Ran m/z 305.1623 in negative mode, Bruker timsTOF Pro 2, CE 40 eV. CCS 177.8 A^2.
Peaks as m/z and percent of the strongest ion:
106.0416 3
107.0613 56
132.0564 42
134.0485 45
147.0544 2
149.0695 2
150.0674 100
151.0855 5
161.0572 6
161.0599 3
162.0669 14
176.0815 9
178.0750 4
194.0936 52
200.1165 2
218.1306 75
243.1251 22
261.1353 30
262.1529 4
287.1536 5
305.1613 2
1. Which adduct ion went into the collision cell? [M-H]-
2. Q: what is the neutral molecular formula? C15H22N4O3
3. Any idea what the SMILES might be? CC1Cc2c(C(=O)N3CC(=O)NC(C)(C)C3)n[nH]c2C(C)O1
